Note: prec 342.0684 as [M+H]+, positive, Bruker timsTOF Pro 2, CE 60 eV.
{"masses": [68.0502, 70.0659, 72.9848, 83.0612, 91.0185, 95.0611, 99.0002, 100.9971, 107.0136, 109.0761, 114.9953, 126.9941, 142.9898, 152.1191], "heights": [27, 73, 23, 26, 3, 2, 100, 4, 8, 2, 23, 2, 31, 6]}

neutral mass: 341.0601
candidate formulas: C10H19Cl2F2NO5 (+0.8 ppm), C14H16ClN3O3S (+3.0 ppm), C9H16ClF4N3O2S (+6.8 ppm); 104 CHNOPSFCl formulas within 10 ppm
formula: C14H16ClN3O3S
diagnostic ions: 70.0659 = pyrrolinium (proline/pyrrolidine immonium)
smiles: Cc1cnn(C2CCN(S(=O)(=O)c3cccc(Cl)c3O)C2)c1
name: 2-chloro-6-{[3-(4-methyl-1H-pyrazol-1-yl)pyrrolidin-1-yl]sulfonyl}phenol
